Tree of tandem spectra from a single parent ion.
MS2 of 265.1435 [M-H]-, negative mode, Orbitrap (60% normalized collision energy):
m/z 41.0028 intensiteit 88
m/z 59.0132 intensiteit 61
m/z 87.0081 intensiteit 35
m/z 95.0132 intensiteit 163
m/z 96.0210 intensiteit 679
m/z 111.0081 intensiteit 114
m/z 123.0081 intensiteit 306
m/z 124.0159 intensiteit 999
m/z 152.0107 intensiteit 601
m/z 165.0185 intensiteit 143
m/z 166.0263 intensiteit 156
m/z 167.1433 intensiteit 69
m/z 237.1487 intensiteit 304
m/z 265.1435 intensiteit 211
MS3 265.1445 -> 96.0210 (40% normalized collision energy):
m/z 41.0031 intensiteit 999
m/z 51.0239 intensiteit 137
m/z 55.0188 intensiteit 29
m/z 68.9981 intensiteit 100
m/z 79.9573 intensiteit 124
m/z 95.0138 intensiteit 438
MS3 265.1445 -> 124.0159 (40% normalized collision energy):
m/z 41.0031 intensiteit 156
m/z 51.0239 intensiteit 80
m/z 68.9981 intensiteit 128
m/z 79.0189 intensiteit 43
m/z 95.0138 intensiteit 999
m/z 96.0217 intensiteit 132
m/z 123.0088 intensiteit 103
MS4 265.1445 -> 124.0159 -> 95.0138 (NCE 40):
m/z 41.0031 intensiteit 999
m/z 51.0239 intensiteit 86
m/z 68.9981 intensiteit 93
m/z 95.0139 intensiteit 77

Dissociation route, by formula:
C15H21O4- -(C10H17O2)-> C5H4O2-
C15H21O4- -(C9H17O)-> C6H4O3- -(CHO)-> C5H3O2-
{"formula": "C15H22O4", "smiles": "CCCCCCCCCC1=C(O)C(=O)C=C(O)C1=O", "name": "Homoembelin"}
